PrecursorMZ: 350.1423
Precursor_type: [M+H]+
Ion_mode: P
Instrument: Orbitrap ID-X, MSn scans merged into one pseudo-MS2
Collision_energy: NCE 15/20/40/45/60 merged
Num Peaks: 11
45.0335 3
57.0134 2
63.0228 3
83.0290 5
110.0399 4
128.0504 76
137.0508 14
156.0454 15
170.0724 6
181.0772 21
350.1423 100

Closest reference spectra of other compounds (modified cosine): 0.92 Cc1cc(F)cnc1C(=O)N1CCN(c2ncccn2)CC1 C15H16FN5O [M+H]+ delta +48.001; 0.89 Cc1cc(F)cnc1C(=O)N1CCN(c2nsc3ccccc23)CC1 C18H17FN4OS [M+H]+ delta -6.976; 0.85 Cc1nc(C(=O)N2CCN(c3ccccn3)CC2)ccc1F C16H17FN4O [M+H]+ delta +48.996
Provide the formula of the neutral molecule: C16H17F2N5O2
Deduce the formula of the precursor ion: C16H18F2N5O2+
Fragmentation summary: 181.0772 C9H10FN2O+; 170.0724 C7H9FN3O+; 137.0508 C7H6FN2+
Best-matching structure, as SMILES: Fc1cnc(C(=O)N2CCN(c3nc(C)c(F)c(=O)[nH]3)CC2)cc1C
Name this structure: 5-fluoro-2-[4-(5-fluoro-4-methylpyridine-2-carbonyl)piperazin-1-yl]-6-methyl-3,4-dihydropyrimidin-4-one
